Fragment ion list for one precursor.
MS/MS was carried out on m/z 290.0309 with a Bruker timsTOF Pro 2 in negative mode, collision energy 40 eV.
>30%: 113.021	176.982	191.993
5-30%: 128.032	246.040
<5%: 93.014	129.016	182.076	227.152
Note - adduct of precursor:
[M-H]-
Which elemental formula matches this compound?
C11H11F2NO4S
Translate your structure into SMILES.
O=C(O)C1CCN(S(=O)(=O)c2cc(F)cc(F)c2)C1
